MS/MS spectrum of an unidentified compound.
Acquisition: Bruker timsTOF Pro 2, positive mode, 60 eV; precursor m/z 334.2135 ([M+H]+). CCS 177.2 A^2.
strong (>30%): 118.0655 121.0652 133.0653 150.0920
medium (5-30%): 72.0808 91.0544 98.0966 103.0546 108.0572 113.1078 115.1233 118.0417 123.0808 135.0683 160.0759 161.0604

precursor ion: C18H28N3O3+
fragments: 150.0920 C9H12NO+, 135.0683 C8H9NO+, 133.0653 C9H9O+, 121.0652 C8H9O+, 118.0655 C8H8N+
formula: C18H27N3O3
rdbe: 7
smiles: COc1cccc(CC(NC(C)=O)C(=O)N2CCN(C)CC2C)c1
name: N-[1-(2,4-dimethylpiperazin-1-yl)-3-(3-methoxyphenyl)-1-oxopropan-2-yl]acetamide
